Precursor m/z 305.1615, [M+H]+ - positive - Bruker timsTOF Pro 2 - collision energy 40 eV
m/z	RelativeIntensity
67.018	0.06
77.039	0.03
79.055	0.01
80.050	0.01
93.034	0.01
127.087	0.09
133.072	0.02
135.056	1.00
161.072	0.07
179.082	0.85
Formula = C15H20N4O3
Rdbe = 8
Smiles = Cc1cc(CN(C)C(=O)c2n[nH]c3c2CC(C)OC3C)no1
